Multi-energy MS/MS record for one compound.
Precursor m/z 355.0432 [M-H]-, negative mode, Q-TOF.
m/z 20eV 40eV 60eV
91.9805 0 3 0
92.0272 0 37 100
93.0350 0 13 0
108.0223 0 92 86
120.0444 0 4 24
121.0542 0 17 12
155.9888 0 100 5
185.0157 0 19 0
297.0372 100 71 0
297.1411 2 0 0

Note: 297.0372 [C12H13N2O3S2-] is the top peak at low CE, replaced by 92.0272 [C6H4O-] once the energy is high.
- Formula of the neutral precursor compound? C14H16N2O5S2
- Inferred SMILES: Cc1ncsc1CN(C)S(=O)(=O)c1ccc(OCC(=O)O)cc1
- Can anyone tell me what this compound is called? 2-(4-{methyl[(4-methyl-1,3-thiazol-5-yl)methyl]sulfamoyl}phenoxy)acetic acid
